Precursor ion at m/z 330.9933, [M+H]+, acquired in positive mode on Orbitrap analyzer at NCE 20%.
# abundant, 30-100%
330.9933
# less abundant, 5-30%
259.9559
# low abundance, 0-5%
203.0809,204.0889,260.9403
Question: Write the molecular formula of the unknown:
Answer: C11H11IN2O2
Question: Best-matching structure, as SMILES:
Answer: c1cc(-c2nnc(CC)o2)cc(I)c1OC
